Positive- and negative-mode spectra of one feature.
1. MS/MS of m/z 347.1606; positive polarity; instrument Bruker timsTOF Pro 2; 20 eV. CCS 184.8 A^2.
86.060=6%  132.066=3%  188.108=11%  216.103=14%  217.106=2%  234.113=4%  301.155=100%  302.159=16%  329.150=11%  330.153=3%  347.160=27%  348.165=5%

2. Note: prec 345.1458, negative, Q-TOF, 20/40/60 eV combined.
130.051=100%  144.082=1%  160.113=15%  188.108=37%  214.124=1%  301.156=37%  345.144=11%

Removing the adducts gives 346.1533 from 347.1606 as [M+H]+; 346.1531 from 345.1458 as [M-H]-.
{"formula": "C18H22N2O5", "fragments": "from the [M-H]- precursor, 301.156 C17H21N2O3-, 188.108 C12H14NO-, 160.113 C11H14N-, 130.051 C5H8NO3-", "name": "4-[1-(3,4-dimethylphenyl)-2-oxopyrrolidine-3-carbonyl]morpholine-3-carboxylic acid", "smiles": "Cc1ccc(N2CCC(C(=O)N3CCOCC3C(=O)O)C2=O)cc1C"}
